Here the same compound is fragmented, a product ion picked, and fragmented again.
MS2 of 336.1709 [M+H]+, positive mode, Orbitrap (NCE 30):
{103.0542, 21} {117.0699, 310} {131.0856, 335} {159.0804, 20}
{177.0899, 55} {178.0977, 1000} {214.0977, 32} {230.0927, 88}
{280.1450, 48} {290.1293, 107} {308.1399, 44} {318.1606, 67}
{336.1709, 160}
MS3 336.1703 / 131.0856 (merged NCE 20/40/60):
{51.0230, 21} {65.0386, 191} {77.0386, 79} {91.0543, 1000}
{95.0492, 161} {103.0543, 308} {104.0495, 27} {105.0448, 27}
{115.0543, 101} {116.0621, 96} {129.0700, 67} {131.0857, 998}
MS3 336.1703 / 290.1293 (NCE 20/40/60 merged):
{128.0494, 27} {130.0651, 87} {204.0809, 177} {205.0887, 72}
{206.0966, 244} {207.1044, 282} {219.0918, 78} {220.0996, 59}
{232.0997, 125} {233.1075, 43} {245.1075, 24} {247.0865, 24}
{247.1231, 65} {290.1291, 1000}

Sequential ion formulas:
C20H22N3O2+, minus C10H11N3O2 gives C10H11+
C20H22N3O2+, minus C2H6O gives C18H16N3O+
What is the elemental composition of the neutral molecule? C20H21N3O2. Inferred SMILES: O=C1NCCN1c1cccc(NC(=O)C2(c3ccccc3)CCC2)c1.
